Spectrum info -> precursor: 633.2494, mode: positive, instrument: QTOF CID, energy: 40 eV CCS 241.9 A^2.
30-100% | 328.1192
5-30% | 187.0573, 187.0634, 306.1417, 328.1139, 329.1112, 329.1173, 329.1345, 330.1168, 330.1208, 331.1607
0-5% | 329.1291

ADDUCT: [2M+Na]+
FORMULA: C14H19N5OS
PRECURSOR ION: C28H38N10NaO2S2+
NAME: 3-[(5-ethylthiophen-2-yl)methyl]-1-({5H,6H,7H-pyrrolo[2,1-c][1,2,4]triazol-3-yl}methyl)urea
SMILES: CCc1ccc(CNC(=O)NCc2nnc3n2CCC3)s1
